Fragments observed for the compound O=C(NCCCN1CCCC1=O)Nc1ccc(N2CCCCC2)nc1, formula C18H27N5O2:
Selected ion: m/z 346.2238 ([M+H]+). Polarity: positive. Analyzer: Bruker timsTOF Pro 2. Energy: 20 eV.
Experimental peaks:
(126.0914 0.10) C7H12NO+, (143.1181 0.14) C7H15N2O+, (169.0976 0.24) C8H13N2O2+, (178.1343 0.59) C10H16N3+, (204.1139 0.24) C11H14N3O+, (346.2245 1.00) C18H28N5O2+
